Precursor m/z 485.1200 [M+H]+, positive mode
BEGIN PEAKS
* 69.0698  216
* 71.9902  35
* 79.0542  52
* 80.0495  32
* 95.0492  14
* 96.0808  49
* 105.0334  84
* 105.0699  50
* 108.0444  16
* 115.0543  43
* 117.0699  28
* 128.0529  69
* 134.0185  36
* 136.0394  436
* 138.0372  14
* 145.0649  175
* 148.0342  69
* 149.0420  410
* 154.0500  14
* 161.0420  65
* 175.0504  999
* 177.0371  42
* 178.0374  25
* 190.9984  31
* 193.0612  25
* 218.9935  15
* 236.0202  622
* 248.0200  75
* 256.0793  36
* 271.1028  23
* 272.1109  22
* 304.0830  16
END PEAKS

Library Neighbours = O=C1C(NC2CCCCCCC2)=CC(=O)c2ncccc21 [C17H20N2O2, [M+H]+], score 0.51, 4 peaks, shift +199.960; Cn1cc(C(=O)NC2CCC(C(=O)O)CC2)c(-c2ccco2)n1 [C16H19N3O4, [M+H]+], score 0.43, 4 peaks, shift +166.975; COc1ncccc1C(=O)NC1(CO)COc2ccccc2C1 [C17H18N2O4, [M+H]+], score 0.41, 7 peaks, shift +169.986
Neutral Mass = 484.1127
Candidate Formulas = C24H24N2O5S2 (+0.1 ppm), C20H12F4N10O (-0.9 ppm), C17H27ClF5N2O2PS (-2.5 ppm), C13H26F2N4O9S2 (+3.7 ppm), C20H18ClFN10S (+3.7 ppm); 219 CHNOPSFCl formulas within 5 ppm
Formula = C24H24N2O5S2
Class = Benzenoids > Benzene and substituted derivatives > Benzoic acids and derivatives
Smiles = Cc1ccc(C=C2SC(=S)N(CCCCCC(=O)Nc3ccc(C(=O)O)c(O)c3)C2=O)cc1
Instrument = Orbitrap ID-X
Collision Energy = 60% (normalized)
